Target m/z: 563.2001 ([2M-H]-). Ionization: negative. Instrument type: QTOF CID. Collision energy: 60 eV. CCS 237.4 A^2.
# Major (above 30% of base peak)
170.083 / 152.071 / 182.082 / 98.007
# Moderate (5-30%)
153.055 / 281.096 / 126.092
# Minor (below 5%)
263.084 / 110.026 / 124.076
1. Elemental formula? C13H18N2O3S
2. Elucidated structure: O=C(O)C1CCC(C(=O)NCCc2nccs2)CC1
